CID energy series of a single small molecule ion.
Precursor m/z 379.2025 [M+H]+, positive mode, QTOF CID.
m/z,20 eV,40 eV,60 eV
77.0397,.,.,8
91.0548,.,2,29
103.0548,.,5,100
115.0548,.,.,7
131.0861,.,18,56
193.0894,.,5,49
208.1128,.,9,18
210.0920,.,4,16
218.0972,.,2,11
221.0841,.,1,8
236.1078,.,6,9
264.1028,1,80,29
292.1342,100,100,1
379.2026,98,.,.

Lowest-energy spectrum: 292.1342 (C19H18NO2+) on top. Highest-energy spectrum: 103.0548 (C8H7+) on top.
Peak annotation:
292.1342 C19H18NO2+, 264.1028 C17H14NO2+, 218.0972 C16H12N+, 208.1128 C15H14N+, 193.0894 C14H11N+, 131.0861 C10H11+, 103.0548 C8H7+, 91.0548 C7H7+
Q: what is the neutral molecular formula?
C23H26N2O3
What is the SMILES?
Cc1ccc(C(=O)N2CCOCC2)cc1NC(=O)C1(c2ccccc2)CCC1
